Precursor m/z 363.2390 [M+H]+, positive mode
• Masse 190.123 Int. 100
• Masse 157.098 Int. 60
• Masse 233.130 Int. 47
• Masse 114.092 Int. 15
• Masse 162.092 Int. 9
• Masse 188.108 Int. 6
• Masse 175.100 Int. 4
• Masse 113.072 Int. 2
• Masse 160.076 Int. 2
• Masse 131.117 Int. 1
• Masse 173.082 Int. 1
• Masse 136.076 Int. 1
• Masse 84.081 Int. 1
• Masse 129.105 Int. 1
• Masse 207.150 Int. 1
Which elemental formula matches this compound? C19H30N4O3. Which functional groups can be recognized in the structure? methoxy; tertiary amine; aniline nitrogen; urea; benzene ring; piperidine; morpholine. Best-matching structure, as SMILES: COc1cccc(N2CCCC(NC(=O)NCCN3CCOCC3)C2)c1. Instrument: Bruker timsTOF Pro 2. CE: 40 eV. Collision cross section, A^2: 271.3.
